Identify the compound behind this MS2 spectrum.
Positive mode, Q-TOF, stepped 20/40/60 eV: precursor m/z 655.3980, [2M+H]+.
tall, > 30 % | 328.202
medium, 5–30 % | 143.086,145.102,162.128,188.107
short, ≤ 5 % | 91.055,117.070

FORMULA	C19H25N3O2
GROUPS	urea; benzene ring; pyrrolidine
SMILES	Cc1noc(C)c1CCNC(=O)N1CCC(Cc2ccccc2)C1
NAME	3-benzyl-N-[2-(3,5-dimethyl-1,2-oxazol-4-yl)ethyl]pyrrolidine-1-carboxamide
